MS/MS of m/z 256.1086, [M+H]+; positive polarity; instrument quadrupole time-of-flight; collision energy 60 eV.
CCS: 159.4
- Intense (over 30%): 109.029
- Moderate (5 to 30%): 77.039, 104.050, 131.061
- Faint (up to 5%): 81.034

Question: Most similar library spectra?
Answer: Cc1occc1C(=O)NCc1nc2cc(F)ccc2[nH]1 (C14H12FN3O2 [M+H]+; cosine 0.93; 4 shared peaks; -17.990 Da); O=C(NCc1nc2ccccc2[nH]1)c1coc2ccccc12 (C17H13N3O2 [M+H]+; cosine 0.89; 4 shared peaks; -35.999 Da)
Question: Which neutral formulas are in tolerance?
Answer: C14H13N3O2 (+2.1 ppm), C11H17ClF3N (+4.6 ppm), C9H19FNO4P (-8.8 ppm), C10H19ClFNO3 (-9.5 ppm); 16 CHNOPSFCl formulas within 10 ppm
Question: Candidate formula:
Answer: C14H13N3O2
Question: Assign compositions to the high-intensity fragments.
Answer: 131.061 C8H7N2+, 109.029 C6H5O2+, 77.039 C6H5+
Question: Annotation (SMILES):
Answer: c1(CNC(=O)c2ccoc2C)nc2ccccc2[nH]1
